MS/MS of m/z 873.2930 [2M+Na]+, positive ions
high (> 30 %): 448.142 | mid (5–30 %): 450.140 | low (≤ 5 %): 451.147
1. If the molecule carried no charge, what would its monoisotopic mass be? 425.1522
2. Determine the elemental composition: C21H23N5O3S
3. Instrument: Bruker timsTOF Pro 2
4. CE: 40 eV
5. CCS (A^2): 282.7
